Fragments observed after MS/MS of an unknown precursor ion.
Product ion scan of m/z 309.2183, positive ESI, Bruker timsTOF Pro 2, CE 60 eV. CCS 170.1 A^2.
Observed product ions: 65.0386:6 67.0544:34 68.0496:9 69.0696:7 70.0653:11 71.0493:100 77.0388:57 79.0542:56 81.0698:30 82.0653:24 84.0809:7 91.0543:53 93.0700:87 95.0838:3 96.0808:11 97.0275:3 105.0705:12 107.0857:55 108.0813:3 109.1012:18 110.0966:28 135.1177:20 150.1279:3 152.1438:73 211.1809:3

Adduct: [M+H]+
Formula: C17H28N2O3
Smiles: O=C(C)NC(C)CC1CC2CCC(C1)N2C(=O)C1CCCO1
